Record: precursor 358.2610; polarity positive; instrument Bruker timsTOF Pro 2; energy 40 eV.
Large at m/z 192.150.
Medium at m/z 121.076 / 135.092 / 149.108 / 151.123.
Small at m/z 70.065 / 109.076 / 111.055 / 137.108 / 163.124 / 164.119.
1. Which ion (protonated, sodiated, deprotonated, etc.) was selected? [M+H]+
2. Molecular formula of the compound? C20H31N5O
3. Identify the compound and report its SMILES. CCn1nccc1C1CCN(CC2CCCOC2c2cnn(C)c2)CC1
